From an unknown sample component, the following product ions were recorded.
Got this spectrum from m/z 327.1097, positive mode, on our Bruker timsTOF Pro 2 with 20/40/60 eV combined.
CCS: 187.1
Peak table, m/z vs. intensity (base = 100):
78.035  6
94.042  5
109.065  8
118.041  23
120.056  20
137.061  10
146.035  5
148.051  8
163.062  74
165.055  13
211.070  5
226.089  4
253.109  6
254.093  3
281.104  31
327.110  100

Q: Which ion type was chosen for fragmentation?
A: [M+H]+
Q: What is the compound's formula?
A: C16H14N4O4
Q: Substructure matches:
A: carboxylic acid; amide; methoxy; benzene ring; pyridine
Q: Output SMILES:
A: COc1ccc(C(NC(=O)c2ccc3nncn3c2)C(=O)O)cc1
Q: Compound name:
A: 2-(4-methoxyphenyl)-2-({[1,2,4]triazolo[4,3-a]pyridin-6-yl}formamido)acetic acid
